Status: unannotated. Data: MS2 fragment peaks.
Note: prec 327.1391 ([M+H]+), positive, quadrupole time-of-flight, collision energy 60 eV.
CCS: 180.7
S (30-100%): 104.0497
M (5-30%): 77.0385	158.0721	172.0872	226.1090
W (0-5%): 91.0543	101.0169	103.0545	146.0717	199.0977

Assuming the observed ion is [M+H]+, M is 327.1391 - 1.0073 = 326.1318 Da.
Formula: C16H18N6S, +1.4 ppm, RDBE 11 (one of 52 candidates at 10 ppm).
Sub-formulas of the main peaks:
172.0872 C10H10N3+, loss of C6H9N3S
158.0721 C9H8N3+, loss of C7H11N3S
77.0385 C6H5+, loss of C10H14N6S; phenyl
Structural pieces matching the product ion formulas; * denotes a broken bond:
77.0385 *c1ccccc1
This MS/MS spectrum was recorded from CC(C)c1nsc(N2CCn3c(nnc3-c3ccccc3)C2)n1, which has the formula C16H18N6S.
